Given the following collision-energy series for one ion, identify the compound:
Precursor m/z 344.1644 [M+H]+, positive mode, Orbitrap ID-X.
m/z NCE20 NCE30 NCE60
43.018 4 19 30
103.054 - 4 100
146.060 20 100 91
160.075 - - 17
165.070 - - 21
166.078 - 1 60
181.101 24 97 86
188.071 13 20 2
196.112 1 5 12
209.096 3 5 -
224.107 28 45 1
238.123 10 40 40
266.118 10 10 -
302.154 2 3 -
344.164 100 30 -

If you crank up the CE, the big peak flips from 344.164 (C23H22NO2+) to 103.054 (C8H7+).
1. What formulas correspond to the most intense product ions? 266.118 C17H16NO2+, 238.123 C16H16NO+, 224.107 C15H14NO+, 196.112 C14H14N+, 188.071 C11H10NO2+, 181.101 C14H13+, 166.078 C13H10+, 165.070 C13H9+
2. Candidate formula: C23H21NO2
3. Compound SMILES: CC(=O)c1cccc(NC(=O)C(C)(c2ccccc2)c2ccccc2)c1
